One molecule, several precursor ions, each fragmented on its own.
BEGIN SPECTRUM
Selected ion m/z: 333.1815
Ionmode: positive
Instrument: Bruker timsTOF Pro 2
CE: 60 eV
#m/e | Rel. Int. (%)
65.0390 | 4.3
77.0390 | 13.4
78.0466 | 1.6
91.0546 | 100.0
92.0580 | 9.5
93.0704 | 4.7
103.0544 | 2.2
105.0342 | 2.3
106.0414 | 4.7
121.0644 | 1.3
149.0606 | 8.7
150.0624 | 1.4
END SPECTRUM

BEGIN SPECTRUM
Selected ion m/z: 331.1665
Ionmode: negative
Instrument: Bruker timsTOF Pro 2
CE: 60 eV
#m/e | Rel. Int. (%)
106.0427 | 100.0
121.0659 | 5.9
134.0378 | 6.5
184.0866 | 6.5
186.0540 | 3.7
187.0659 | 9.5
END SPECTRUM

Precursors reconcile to 332.1742 from 333.1815 as [M+H]+, 332.1738 from 331.1665 as [M-H]-.
{"formula": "C18H24N2O4", "fragments": "from the [M+H]+ precursor, 149.0606 C9H9O2+; 106.0414 C7H6O+; 93.0704 C7H9+; 91.0546 C7H7+; 77.0390 C6H5+", "smiles": "COc1cccc(C(=O)NC2CCC(=O)NC2C2CCCO2)c1C", "name": "3-methoxy-2-methyl-N-[(2S,3S)-6-oxo-2-(oxolan-2-yl)piperidin-3-yl]benzamide"}
